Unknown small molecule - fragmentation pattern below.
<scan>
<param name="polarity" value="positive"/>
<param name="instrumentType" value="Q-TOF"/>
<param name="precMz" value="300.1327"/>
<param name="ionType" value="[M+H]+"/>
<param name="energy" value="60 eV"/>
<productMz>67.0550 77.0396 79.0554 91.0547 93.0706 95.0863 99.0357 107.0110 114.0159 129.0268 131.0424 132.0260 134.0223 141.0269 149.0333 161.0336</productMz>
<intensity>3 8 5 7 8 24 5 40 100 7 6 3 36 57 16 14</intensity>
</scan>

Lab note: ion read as [M+H]+, so M = 300.1327 - 1.0073 = 299.1254 Da.
Elemental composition C14H16F3N3O (+2.9 ppm, RDBE 7), picked from 32 formulas within 10 ppm.
The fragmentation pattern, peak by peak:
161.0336 C6H4F3N2+, loss of C8H13NO
149.0333 C5H4F3N2+, loss of C9H13NO
95.0863 C7H11+, loss of C7H6F3N3O
91.0547 C7H7+, loss of C7H10F3N3O
Structural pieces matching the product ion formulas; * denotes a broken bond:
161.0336 *Cc1nccc(C(F)(F)F)n1
149.0333 *c1nccc(C(F)(F)F)n1
95.0863 *C(C1CC1)C1CC1
Result: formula C14H16F3N3O, SMILES N(Cc1nccc(C(F)(F)F)n1)C(=O)C(C1CC1)C1CC1
